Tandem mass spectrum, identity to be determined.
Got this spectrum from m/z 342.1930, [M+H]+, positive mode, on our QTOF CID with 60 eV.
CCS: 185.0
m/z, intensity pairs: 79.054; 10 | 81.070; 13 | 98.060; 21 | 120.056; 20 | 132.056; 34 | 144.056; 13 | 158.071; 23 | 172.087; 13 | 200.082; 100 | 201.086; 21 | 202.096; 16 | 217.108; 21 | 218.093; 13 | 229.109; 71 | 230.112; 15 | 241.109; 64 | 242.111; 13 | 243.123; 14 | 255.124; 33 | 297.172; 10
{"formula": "C18H23N5O2", "smiles": "c1(=O)[nH]c(-c2ccc(N3CC(C(N)=O)CCC3C)nc2)nc(C)c1C", "name": "1-[5-(4,5-dimethyl-6-oxo-1,6-dihydropyrimidin-2-yl)pyridin-2-yl]-6-methylpiperidine-3-carboxamide"}
